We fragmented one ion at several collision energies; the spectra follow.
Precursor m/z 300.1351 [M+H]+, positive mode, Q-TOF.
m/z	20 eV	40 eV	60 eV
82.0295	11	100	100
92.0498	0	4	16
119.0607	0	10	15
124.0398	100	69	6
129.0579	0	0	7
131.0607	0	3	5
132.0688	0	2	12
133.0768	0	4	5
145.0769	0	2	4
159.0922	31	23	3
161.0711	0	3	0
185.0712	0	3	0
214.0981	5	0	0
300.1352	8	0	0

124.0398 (C6H6NO2+) dominates at low energy and 82.0295 (C4H4NO+) at high energy.
Q: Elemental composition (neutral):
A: C16H17N3O3
Q: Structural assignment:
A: Cc1noc(C)c1C(=O)N1CC(C)C(=O)Nc2ccccc21
